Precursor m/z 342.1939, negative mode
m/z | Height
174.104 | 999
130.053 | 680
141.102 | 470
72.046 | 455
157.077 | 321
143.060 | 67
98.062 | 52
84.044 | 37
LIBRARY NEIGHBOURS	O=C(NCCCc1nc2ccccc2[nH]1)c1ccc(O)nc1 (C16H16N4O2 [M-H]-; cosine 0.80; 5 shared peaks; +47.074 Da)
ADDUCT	[M-H]-
NEUTRAL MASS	343.2008
CANDIDATE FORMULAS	C18H25N5O2 (+1.0 ppm), C13H28F3N5S (-1.7 ppm), C12H31Cl2N7 (-1.8 ppm), C13H25F4N5O (+4.8 ppm), C17H29NO6 (+4.9 ppm); 28 CHNOPSFCl formulas within 10 ppm
FORMULA	C18H25N5O2
FRAGMENTS	174.104 C10H12N3-; 141.102 C7H13N2O-; 130.053 C8H6N2-
SMILES	CNC(=O)C1CCCN(C(=O)NCCCc2nc3ccccc3[nH]2)C1
NAME	N1-[3-(1H-1,3-benzodiazol-2-yl)propyl]-N3-methylpiperidine-1,3-dicarboxamide
INSTRUMENT	Bruker timsTOF Pro 2
COLLISION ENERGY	60 eV
CCS	180.3
